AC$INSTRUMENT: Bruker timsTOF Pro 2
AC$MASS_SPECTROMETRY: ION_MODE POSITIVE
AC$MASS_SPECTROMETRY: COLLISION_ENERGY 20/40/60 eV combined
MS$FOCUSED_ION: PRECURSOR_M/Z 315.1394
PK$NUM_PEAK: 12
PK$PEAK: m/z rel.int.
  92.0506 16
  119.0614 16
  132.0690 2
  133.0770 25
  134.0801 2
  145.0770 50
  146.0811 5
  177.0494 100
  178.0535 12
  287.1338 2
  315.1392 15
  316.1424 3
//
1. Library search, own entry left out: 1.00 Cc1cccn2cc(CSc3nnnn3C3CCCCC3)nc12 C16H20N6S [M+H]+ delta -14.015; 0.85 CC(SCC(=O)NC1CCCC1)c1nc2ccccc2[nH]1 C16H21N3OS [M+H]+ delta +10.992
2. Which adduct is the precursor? [M+H]+
3. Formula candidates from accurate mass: C15H18N6S (+2.4 ppm), C11H26N2O4S2 (-4.1 ppm), C9H20F2N6O2S (-4.9 ppm), C14H25F3S2 (-9.1 ppm), C16H23FO3S (-9.8 ppm); 47 CHNOPSFCl formulas within 10 ppm
4. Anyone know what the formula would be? C15H18N6S
5. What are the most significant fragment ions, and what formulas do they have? 177.0494 C9H9N2S+; 145.0770 C9H9N2+; 133.0770 C8H9N2+
6. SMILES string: Cc1cccn2cc(CSc3nnnn3C3CCCC3)nc12
